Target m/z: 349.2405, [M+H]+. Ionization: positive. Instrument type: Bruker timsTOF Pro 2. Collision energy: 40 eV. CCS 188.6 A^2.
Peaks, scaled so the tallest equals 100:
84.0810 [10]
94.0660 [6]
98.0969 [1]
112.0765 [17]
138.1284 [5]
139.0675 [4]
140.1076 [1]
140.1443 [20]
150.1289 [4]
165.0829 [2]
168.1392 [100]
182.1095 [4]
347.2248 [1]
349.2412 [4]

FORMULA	C19H29FN4O
SMILES	c1nc(N2CCN(C(=O)C3CCN(CC(C)C)CC3)CC2)ccc1F
